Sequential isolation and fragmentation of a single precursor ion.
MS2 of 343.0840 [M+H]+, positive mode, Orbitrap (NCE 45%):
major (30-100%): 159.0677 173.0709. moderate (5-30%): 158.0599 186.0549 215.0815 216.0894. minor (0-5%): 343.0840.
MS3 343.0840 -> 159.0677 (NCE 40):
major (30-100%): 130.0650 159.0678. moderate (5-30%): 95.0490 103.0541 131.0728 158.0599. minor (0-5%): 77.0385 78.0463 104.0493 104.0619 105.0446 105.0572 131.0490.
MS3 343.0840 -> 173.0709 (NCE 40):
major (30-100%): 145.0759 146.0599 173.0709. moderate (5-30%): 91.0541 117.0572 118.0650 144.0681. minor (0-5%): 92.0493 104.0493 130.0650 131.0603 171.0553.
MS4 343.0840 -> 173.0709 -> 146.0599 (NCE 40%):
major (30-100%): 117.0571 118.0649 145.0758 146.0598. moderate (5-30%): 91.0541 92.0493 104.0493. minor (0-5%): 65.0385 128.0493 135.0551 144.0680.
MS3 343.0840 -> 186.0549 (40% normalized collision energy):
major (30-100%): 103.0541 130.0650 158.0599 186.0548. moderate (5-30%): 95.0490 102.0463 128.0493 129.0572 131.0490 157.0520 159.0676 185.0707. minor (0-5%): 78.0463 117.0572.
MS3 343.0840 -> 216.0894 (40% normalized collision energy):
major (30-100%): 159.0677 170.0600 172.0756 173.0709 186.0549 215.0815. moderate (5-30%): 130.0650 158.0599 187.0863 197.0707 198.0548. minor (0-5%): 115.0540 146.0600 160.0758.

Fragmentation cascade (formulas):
C18H16ClN2O3+ -(C8H7ClO2)-> C10H9N2O+ -(CHN)-> C9H8NO+
C18H16ClN2O3+ -(C7H8ClNO)-> C11H8NO2+
C18H16ClN2O3+ -(C6H4ClO)-> C12H12N2O2+
Composition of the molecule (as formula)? C18H15ClN2O3. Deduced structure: O=C(COc1ccc(Cl)cc1)NCc1cncc(-c2ccco2)c1.
